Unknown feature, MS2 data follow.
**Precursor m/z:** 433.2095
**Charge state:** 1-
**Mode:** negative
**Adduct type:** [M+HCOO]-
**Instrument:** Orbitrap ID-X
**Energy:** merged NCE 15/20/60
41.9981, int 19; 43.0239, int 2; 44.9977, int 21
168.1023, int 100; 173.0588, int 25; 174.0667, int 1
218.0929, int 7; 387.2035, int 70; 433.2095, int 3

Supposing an [M+HCOO]- ion, M works out to 433.2095 - 44.9982 = 388.2113 Da.
Taking C20H28N4O4 from the 35 candidates at 5 ppm (+0.6 ppm error, RDBE 9).
Top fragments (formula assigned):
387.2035 C20H27N4O4-, loss of formic acid from the adduct (CH2O2)
218.0929 C11H12N3O2-, loss of C10H17NO4
173.0588 C9H7N3O-, loss of C12H22NO5
168.1023 C9H14NO2-, loss of C12H15N3O4
41.9981 CNO-, loss of C20H29N3O5; cyanate
Bond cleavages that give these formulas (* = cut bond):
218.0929 *Nc1ccc2nc(N3CCOCC3)oc2c1
168.1023 *C(=O)NCC1(O)CCCCCC1
Answer: 1-[(1-hydroxycycloheptyl)methyl]-3-[2-(morpholin-4-yl)-1,3-benzoxazol-6-yl]urea; C20H28N4O4; O=C(NCC1(O)CCCCCC1)Nc1ccc2nc(N3CCOCC3)oc2c1
